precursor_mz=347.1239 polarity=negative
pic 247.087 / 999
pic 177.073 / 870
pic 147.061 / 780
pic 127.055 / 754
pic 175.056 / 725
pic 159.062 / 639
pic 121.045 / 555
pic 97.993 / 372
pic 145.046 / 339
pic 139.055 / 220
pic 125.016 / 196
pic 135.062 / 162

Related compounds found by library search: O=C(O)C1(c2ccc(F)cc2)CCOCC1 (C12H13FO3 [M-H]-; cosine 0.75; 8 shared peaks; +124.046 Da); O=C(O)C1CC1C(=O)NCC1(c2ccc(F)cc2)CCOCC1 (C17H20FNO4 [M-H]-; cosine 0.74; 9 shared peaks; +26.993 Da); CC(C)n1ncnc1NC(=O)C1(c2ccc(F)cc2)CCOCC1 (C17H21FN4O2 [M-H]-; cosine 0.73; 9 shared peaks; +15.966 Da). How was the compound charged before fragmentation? [M-H]-. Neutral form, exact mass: 348.1308. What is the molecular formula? C18H21FN2O2S. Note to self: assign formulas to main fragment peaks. 177.073 C11H10FO-; 175.056 C11H8FO-; 159.062 C11H8F-; 147.061 C10H8F-; 145.046 C10H6F-; 127.055 C10H7-; 121.045 C8H6F-; 97.993 C3H2N2S-. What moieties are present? amide; benzene ring; thiazole; aryl fluoride. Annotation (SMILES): CC(C)c1cnc(NC(=O)C2(c3ccc(F)cc3)CCOCC2)s1. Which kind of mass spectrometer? Bruker timsTOF Pro 2. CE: 60 eV. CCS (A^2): 197.3.
